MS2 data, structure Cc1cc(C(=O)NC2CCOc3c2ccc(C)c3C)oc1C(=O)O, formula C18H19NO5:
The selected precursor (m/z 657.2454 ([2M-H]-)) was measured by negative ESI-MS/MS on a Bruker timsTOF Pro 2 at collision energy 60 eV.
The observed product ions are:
78.0349 = 0.038, 79.0440 = 0.095, 80.0531 = 0.025, 109.0286 = 0.080, 123.0321 = 1.000, 124.0409 = 0.983,
148.0782 = 0.024, 174.0900 = 0.024, 200.0717 = 0.381, 212.1080 = 0.189, 228.1034 = 0.341, 229.1027 = 0.030,
256.0959 = 0.157, 256.1362 = 0.109, 284.1294 = 0.739
